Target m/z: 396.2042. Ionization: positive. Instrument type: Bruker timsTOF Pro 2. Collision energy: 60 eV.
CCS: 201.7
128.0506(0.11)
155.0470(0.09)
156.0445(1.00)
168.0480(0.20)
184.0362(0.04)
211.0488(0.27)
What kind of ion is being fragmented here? [M+H]+. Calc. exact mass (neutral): 395.1957. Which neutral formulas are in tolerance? C12H27FN9O3P (+2.7 ppm), C21H25N5O3 (+3.0 ppm), C16H31FN3O5P (-4.1 ppm), C12H28F3N5O6 (-5.7 ppm), C11H26ClF4N9 (+8.5 ppm); 61 CHNOPSFCl formulas within 10 ppm. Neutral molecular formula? C21H25N5O3. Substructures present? amide; tertiary amine; benzene ring; piperazine; furan; pyrazole. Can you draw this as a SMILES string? CC(C)NC(=O)CN1CCN(C(=O)c2c[nH]nc2-c2cc3ccccc3o2)CC1.
